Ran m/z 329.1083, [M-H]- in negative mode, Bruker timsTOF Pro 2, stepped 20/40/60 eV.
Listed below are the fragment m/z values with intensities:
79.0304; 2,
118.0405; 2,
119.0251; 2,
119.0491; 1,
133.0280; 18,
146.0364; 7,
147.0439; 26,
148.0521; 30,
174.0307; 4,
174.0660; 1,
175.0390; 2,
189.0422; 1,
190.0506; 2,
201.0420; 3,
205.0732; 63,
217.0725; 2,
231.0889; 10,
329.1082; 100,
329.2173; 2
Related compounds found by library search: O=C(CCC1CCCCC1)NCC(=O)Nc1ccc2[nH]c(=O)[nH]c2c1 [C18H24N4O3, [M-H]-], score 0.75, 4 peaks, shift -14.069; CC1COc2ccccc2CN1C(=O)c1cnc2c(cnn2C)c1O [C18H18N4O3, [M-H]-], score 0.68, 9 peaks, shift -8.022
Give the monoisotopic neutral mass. 330.1150
So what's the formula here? C16H18N4O2S
Formula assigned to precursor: C16H17N4O2S-
Fragment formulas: 231.0889 C11H11N4O2-; 205.0732 C9H9N4O2-; 148.0521 C7H6N3O-
Which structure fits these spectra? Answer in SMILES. c1ccc(CC(C)N(C)C(=O)c2cnc3c(cnn3C)c2O)s1
Name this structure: 4-hydroxy-N,1-dimethyl-N-[1-(thiophen-2-yl)propan-2-yl]-1H-pyrazolo[3,4-b]pyridine-5-carboxamide
